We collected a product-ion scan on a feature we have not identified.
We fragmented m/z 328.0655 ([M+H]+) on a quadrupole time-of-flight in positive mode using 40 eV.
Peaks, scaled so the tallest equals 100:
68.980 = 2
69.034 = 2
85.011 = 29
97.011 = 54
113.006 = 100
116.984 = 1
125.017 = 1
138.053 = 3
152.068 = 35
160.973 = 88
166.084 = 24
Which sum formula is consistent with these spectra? C12H16F3NO2S2
Give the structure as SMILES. Cc1csc(S(=O)(=O)N2CC(C(F)(F)F)CCC2C)c1
